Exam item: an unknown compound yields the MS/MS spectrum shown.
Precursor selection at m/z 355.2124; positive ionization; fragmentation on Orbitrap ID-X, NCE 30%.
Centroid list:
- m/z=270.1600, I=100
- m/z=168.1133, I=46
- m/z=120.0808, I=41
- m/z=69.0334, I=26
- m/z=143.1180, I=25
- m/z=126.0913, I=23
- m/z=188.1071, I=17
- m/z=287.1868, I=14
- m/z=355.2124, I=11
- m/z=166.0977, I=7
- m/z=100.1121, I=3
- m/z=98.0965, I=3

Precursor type [M+H]+; M(neutral) = 355.2124 - 1.0073 = 354.2051 Da.
We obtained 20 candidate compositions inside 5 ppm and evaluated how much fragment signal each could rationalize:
C10H24F2N10O2 -0.1 ppm, 84%
C20H26N4O2 -1.3 ppm, 100%
C13H23FN10O +3.1 ppm, 100%
Equal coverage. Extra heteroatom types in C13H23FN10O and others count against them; C20H26N4O2 stands (-1.3 ppm, RDBE 10).
Interpretation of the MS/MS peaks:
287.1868 C16H23N4O+, loss of C4H4O
270.1600 C16H20N3O+, loss of C4H7NO
188.1071 C12H14NO+, loss of C8H13N3O
168.1133 C8H14N3O+, loss of C12H13NO
166.0977 C8H12N3O+, loss of C12H15NO
120.0808 C8H10N+, loss of C12H17N3O2
69.0334 C4H5O+, loss of C16H22N4O
These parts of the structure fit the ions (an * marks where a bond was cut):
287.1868 *NC(Cc1ccccc1)c1nnc(N2CCCCCC2)o1
270.1600 *C(Cc1ccccc1)c1nnc(N2CCCCCC2)o1
188.1071 *C(Cc1ccccc1)NC(=O)C1CC1
168.1133 *c1nnc(N2CCCCCC2)o1
Result: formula C20H26N4O2, SMILES O=C(NC(Cc1ccccc1)c1nnc(N2CCCCCC2)o1)C1CC1
